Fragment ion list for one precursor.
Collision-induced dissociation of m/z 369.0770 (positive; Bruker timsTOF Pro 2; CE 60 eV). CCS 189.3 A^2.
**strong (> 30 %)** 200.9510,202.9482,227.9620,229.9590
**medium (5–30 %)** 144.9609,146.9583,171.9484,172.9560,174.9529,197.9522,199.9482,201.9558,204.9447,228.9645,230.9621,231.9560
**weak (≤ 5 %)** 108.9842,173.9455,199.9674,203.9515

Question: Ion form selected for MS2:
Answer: [M+H]+
Question: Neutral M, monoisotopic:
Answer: 368.0694
Question: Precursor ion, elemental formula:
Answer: C17H19Cl2N2O3+
Question: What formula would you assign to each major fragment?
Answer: 227.9620 C9H4Cl2NO2+; 200.9510 C8H3Cl2O2+; 144.9609 C6H3Cl2+
Question: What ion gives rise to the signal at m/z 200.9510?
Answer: C8H3Cl2O2+
Question: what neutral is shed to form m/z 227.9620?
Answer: C8H15NO
Question: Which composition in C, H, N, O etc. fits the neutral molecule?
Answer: C17H18Cl2N2O3
Question: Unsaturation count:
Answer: 9
Question: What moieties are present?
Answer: amide; imide; benzene ring; aryl chloride
Question: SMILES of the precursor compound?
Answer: c1(Cl)cc2c(cc1Cl)C(=O)N(CC(=O)NC1CCC(C)CC1)C2=O
Question: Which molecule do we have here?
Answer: 2-(5,6-dichloro-1,3-dioxo-2,3-dihydro-1H-isoindol-2-yl)-N-(4-methylcyclohexyl)acetamide
